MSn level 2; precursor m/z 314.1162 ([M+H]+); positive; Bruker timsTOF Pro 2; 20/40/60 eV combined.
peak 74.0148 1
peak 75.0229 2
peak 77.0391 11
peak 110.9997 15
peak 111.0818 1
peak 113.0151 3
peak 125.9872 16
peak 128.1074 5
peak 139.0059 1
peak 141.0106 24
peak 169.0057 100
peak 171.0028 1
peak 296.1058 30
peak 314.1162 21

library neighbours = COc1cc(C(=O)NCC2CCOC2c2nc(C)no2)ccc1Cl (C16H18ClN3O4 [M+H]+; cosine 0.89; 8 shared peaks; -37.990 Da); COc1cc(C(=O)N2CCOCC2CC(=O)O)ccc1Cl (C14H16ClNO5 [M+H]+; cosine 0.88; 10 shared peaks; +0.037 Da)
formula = C15H20ClNO4
rdbe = 6
groups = amide; alcohol; methoxy; benzene ring; aryl chloride
smiles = COc1cc(C(=O)NCC2(CO)CCOCC2)ccc1Cl
